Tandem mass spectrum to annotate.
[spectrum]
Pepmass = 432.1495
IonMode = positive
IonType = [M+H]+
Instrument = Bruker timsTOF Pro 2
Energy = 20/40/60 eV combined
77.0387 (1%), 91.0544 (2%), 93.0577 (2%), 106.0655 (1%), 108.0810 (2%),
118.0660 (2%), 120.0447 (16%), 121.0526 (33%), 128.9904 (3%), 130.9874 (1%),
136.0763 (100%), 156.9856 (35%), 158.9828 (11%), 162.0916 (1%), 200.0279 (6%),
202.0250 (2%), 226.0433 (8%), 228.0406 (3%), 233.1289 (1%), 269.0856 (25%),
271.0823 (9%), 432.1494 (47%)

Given [M+H]+, one obtains M = 432.1495 - 1.0073 = 431.1422 Da.
Elemental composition C22H23ClFN3O3 (+2.4 ppm, RDBE 12), picked from 189 formulas within 10 ppm.
Proposed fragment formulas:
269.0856 C13H15ClFN2O+, loss of C9H9NO2
226.0433 C11H10ClFNO+, loss of C11H14N2O2
200.0279 C9H8ClFNO+, loss of C13H16N2O2
156.9856 C7H3ClFO+, loss of C15H21N3O2
128.9904 C6H3ClF+, loss of C16H21N3O3
120.0447 C7H6NO+, loss of C15H18ClFN2O2
Substructures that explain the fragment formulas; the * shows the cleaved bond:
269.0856 *CC(*)N1CCN(C(=O)c2c(F)cccc2Cl)CC1
226.0433 *CCN(CC*)C(=O)c1c(F)cccc1Cl
156.9856 *C(=O)c1c(F)cccc1Cl
128.9904 *c1c(F)cccc1Cl
Annotation: COc1ccccc1N1CCC(N2CCN(C(=O)c3c(F)cccc3Cl)CC2)C1=O, C22H23ClFN3O3
Stereo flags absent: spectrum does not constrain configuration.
